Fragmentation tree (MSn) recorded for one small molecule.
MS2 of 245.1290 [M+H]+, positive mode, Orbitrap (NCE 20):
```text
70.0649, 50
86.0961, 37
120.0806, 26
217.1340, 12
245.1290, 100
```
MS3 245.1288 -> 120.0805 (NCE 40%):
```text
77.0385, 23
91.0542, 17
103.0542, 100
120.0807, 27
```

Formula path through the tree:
C14H17N2O2+ -(C6H7NO2)-> C8H10N+
Question: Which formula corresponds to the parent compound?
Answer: C14H16N2O2
Question: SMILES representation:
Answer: O=C1NC(Cc2ccccc2)C(=O)N2CCCC12
Question: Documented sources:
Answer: Streptomyces xiamenensis, Vibrio anguillarum, among others
